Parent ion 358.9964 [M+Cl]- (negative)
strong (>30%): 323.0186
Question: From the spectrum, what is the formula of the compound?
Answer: C10H16N2O4S3
Question: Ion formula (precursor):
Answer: C10H16ClN2O4S3-
Question: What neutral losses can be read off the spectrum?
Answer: ClH (hydrogen chloride) to 323.0186
Question: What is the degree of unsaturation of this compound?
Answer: 4
Question: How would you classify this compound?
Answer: Organoheterocyclic compounds > Thiophenes > 2,3,5-trisubstituted thiophenes
Question: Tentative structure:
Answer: CCNC1CC(C)S(=O)(=O)c2sc(S(N)(=O)=O)cc21
Question: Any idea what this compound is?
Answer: dorzolamide
Question: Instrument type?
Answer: Orbitrap ID-X
Question: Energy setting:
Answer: NCE 20
